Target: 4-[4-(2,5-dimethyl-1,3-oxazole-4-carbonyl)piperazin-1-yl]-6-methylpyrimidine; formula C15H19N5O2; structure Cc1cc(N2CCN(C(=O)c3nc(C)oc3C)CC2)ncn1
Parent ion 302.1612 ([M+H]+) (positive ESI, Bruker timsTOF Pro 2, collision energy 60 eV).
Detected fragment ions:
# Tall, 30-100%
82.0291 [C4H4NO+] 124.0396 [C6H6NO2+]
# Medium, 5-30%
92.0500 94.0523 [C5H6N2+] 96.0448 [C5H6NO+] 108.0445 [C6H6NO+] 109.0763 [C6H9N2+] 123.0558 [C6H7N2O+] 136.0873 [C7H10N3+]
# Short, 0-5%
80.0496 [C5H6N+] 95.0607 [C5H7N2+] 122.0713 [C6H8N3+]
